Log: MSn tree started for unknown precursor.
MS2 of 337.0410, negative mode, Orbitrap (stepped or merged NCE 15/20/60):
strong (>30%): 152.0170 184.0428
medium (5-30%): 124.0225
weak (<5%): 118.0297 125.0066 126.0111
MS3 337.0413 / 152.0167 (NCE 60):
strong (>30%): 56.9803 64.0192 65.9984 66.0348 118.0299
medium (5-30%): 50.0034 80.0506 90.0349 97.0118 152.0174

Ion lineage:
C15H14ClN2O3S-, minus C8H8ClNO2 gives C7H6NOS-
1. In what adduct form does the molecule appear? [M-H]-
2. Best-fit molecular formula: C15H15ClN2O3S
3. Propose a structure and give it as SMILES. COC(=O)c1c(NC(=O)Nc2cccc(Cl)c2)sc(C)c1C
4. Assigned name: methyl 2-{[(3-chloroanilino)carbonyl]amino}-4,5-dimethyl-3-thiophenecarboxylate
